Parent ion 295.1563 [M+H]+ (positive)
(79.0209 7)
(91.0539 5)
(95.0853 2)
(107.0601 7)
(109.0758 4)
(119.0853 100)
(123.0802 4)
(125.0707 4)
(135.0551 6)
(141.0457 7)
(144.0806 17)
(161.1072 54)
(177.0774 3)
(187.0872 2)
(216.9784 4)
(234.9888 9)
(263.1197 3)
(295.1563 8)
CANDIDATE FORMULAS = C15H23N2O2P (-2.3 ppm), C17H18N4O (+3.3 ppm), C9H19F5N4O (+3.8 ppm), C13H23FO6 (+3.9 ppm), C11H20F2N4O3 (-4.5 ppm); 11 CHNOPSFCl formulas within 5 ppm
FORMULA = C17H18N4O
FRAGMENTS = 161.1072 C10H13N2+, 119.0853 C9H11+, 107.0601 C6H7N2+
SMILES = CC(c1cnccn1)c1nc(C(C)(C)c2ccccc2)no1
INSTRUMENT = Orbitrap ID-X
COLLISION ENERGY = NCE 20
